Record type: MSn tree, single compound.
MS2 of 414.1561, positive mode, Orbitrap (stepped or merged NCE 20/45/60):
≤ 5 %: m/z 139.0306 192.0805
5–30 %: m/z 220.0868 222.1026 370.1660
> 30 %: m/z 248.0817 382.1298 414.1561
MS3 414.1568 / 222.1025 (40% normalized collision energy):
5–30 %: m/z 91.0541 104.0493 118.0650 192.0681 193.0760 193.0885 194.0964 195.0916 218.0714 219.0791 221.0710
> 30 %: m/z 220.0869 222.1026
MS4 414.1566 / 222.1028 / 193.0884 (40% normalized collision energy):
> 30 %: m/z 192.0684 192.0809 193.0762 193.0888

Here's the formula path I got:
C23H20N5O3+, minus C9H8N2O3 gives C14H12N3+, minus HN2 gives C14H11N+
What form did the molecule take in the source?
[M+H]+
Neutral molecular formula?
C23H19N5O3
Proposed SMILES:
c1cc(NC(=O)c2cn(-c3ccccc3)nc2-c2cccnc2)ccc1NC(=O)OC
